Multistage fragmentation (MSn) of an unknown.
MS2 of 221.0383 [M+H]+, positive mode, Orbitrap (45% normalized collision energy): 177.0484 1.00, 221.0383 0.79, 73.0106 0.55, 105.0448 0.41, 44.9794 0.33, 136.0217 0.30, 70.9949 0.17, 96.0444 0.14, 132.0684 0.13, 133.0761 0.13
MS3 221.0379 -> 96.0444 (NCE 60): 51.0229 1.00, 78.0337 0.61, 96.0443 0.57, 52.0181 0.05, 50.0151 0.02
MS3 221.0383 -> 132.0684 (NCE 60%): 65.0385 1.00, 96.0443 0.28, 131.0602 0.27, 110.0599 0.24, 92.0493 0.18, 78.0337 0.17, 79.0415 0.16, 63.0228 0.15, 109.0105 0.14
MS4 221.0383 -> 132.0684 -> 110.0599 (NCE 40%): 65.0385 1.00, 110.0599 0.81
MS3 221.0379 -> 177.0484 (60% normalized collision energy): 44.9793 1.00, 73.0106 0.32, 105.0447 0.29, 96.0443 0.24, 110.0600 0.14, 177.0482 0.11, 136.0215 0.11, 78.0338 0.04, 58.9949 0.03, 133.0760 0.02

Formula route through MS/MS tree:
C10H9N2O2S+ -(CO2)-> C9H9N2S+
formula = C10H8N2O2S
smiles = Cc1nc(-c2ccccn2)sc1C(=O)O
